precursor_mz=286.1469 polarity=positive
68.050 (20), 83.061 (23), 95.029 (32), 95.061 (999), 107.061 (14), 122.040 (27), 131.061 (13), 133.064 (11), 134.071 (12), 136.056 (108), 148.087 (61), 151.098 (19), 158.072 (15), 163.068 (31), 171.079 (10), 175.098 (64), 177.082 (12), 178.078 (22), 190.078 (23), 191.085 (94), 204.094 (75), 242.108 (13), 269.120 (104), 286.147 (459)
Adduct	[M+H]+
Formula	C15H16FN5
Smiles	Cc1c(NCc2ccnn2C)cnn1-c1ccccc1F
Name	1-(2-fluorophenyl)-5-methyl-N-[(1-methyl-1H-pyrazol-5-yl)methyl]-1H-pyrazol-4-amine
Instrument	Bruker timsTOF Pro 2
Collision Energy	20/40/60 eV combined
Ccs	166.0
